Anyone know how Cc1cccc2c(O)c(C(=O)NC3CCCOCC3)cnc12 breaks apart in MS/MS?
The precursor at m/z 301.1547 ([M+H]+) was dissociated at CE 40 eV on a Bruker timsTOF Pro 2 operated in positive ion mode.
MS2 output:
m/z	79.0547	81.0705	99.0809	130.0655	142.0655	158.0605	185.0714	186.0556
height	23	75	25	69	27	94	117	999
Collision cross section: 171.9
